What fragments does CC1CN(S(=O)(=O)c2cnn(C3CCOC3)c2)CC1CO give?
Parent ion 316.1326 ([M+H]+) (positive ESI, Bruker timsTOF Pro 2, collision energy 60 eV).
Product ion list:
>30%: 130.992 [C3H3N2O2S+]
5-30%: 80.050 [C5H6N+], 81.058 [C5H7N+], 81.071 [C6H9+], 84.081 [C5H10N+], 96.081 [C6H10N+], 114.996 [C3H3N2OS+]
<5%: 68.051 [C4H6N+], 70.042, 71.051 [C4H7O+], 72.046 [C3H6NO+], 77.039 [C6H5+], 79.054 [C6H7+], 82.066 [C5H8N+], 83.023, 85.065 [C5H9O+], 94.065 [C6H8N+], 95.024, 98.096 [C6H12N+], 114.091 [C6H12NO+]
